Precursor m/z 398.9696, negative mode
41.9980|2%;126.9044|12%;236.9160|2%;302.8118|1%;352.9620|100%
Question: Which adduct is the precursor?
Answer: [M+HCOO]-
Question: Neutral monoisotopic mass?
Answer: 353.9713
Question: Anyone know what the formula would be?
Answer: C9H11IN2O5
Question: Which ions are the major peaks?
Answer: 126.9044 I-
Question: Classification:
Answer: Pyrimidine nucleosides / Pyrimidine 2-deoxyribonucleosides
Question: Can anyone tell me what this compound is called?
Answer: idoxuridine
Question: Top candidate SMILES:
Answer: O=c1[nH]c(=O)n(C2CC(O)C(CO)O2)cc1I
Question: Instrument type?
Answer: Orbitrap ID-X
Question: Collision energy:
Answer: 20% (normalized)
